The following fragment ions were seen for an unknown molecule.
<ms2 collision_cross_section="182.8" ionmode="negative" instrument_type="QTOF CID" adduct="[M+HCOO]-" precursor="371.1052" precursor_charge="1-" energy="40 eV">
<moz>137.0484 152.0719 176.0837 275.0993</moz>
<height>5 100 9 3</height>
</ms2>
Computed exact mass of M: 326.1078
The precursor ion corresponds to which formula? C16H17F2N2O6-
Can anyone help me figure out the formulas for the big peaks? 152.0719 C8H10NO2-, 137.0484 C7H7NO2-
Give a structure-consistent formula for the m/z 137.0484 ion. C7H7NO2-
The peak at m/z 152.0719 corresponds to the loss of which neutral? C8H7F2NO4
What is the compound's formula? C15H16F2N2O4
Rings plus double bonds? 8
Groups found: methoxy, urea, benzene ring, furan
SMILES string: COc1ccc(CNC(=O)NCc2ccco2)c(OC(F)F)c1
